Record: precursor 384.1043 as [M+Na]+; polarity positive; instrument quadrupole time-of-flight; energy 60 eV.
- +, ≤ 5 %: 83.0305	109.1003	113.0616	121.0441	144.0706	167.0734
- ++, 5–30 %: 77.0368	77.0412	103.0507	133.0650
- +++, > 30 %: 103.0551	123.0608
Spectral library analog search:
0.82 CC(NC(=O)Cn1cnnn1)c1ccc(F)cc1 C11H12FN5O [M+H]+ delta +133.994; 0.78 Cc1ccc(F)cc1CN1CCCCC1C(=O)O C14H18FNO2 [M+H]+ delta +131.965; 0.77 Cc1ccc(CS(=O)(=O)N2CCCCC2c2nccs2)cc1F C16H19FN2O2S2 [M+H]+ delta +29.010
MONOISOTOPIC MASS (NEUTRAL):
361.1148
What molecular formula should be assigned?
C19H20FNO3S
Report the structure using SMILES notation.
Fc1cc(C)ccc1CS(=O)(=O)N1CCC2(C1)OCc1ccccc12
